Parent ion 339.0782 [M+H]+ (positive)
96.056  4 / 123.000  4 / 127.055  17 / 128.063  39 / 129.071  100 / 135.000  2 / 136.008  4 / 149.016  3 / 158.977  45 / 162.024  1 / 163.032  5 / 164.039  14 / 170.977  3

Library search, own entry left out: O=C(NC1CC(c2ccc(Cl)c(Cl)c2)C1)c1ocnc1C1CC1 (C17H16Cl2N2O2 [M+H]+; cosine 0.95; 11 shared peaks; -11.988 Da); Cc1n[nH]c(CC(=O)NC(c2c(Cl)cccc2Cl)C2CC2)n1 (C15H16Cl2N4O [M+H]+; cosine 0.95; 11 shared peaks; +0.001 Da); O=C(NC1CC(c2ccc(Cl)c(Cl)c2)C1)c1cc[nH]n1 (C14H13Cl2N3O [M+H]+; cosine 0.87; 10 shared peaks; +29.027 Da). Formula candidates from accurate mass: C15H16Cl2N4O (+2.4 ppm), C7H20Cl2N6O3S (+4.3 ppm), C13H12ClFN6O2 (+4.4 ppm), C13H11F5N2O3 (+5.7 ppm), C12H20FN2O2PS2 (+6.3 ppm); 111 CHNOPSFCl formulas within 10 ppm. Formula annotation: C15H16Cl2N4O. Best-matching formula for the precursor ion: C15H17Cl2N4O+. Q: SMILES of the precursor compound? CC(NC(=O)C1(c2c(Cl)cccc2Cl)CCC1)c1nc[nH]n1. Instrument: Bruker timsTOF Pro 2. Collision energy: 60 eV. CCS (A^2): 172.7.
